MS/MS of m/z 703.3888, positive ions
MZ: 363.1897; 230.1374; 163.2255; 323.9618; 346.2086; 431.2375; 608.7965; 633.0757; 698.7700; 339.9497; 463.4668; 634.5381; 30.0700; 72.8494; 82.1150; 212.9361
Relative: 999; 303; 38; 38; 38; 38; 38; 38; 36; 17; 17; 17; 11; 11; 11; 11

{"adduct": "[2M+Na]+", "neutral_mass": "340.2012", "formula": "C18H24N6O", "precursor_ion": "C36H48N12NaO2+", "smiles": "Cc1nnc(C2CN(C)CC23CN(C(=O)c2[nH]ccc2C2CC2)C3)[nH]1", "name": "2-(3-cyclopropyl-1H-pyrrole-2-carbonyl)-6-methyl-8-(5-methyl-4H-1,2,4-triazol-3-yl)-2,6-diazaspiro[3.4]octane", "instrument": "Bruker timsTOF Pro 2", "collision_energy": "20/40/60 eV combined", "ccs": "270.7"}
